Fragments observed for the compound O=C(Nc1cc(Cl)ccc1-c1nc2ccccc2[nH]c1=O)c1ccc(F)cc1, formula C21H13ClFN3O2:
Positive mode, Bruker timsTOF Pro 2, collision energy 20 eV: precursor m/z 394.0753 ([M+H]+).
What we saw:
[
mz=123.024 h=1000 id=C7H4FO+
mz=254.048 h=51 id=C14H9ClN3+
mz=376.064 h=97 id=C21H12ClFN3O+
mz=394.076 h=483 id=C21H14ClFN3O2+
]
Collision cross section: 188.0
